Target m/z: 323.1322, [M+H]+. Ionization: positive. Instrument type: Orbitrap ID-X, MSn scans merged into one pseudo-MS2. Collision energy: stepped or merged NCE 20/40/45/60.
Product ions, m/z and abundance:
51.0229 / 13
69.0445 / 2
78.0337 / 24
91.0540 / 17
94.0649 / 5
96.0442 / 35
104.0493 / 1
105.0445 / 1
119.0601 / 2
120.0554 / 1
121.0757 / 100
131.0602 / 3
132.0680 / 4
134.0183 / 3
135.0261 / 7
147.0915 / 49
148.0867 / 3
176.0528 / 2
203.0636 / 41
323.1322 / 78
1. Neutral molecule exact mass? 322.1252
2. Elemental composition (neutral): C18H18N4S
3. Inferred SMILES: N1(c2ccccn2)CCN(c2nc(-c3ccccc3)cs2)CC1
